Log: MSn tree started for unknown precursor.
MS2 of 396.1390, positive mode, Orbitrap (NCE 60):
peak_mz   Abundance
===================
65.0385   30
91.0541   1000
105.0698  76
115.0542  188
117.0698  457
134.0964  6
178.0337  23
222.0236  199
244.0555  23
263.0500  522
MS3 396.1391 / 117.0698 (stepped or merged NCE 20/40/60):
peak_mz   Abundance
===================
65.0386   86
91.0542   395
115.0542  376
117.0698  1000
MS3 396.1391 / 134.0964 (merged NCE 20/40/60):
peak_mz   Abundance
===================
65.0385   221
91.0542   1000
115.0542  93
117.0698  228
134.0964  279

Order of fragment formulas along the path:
C16H17F3N7O2+, minus C7H8F3N7O2 gives C9H9+
C16H17F3N7O2+, minus C7H5F3N6O2 gives C9H12N+
Adduct	[M+H]+
Formula	C16H16F3N7O2
Smiles	Cc1nc(C(=O)NC(CO)Cc2ccccc2)nn1-c1n[nH]c(C(F)(F)F)n1
